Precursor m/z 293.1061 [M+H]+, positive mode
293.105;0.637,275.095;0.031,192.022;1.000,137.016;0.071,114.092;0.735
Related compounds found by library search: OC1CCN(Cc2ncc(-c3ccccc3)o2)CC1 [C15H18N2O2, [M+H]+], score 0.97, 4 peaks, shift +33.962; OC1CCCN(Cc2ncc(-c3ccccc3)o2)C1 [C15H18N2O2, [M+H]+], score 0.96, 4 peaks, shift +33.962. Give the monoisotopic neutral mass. 292.0979. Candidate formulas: C14H22Cl2O2 (-3.0 ppm), C15H17ClN2O2 (+3.3 ppm), C8H11F3N8O (-6.7 ppm); 41 CHNOPSFCl formulas within 10 ppm. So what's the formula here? C15H17ClN2O2. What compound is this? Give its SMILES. OC1CCCN(Cc2ncc(-c3ccc(Cl)cc3)o2)C1. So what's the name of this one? 1-{[5-(4-chlorophenyl)-1,3-oxazol-2-yl]methyl}piperidin-3-ol. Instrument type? Bruker timsTOF Pro 2. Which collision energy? 20 eV. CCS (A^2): 174.0.
